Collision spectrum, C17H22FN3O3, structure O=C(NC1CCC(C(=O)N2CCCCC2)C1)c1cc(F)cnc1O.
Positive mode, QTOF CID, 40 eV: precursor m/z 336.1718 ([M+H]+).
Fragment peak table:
mz: [140.0147, 139.0307, 112.0762, 86.0972, 180.1387, 112.0196, 251.0828, 111.0357, 157.0411, 95.0499, 113.0603]
intensity: [100, 79, 57, 12, 9, 7, 6, 4, 4, 3, 2]
CCS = 181.2
